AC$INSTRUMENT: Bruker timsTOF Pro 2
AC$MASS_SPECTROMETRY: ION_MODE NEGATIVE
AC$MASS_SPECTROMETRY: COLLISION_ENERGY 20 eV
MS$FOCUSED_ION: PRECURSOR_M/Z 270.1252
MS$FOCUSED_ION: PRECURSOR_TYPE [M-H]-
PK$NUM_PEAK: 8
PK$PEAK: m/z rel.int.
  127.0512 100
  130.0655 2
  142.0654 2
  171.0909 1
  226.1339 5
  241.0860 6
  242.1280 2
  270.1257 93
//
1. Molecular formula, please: C15H17N3O2
2. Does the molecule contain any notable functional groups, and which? imide, urea, benzene ring, indole
3. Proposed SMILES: O=C1C(CC)NC(=O)N1CCc1cc2ccccc2[nH]1
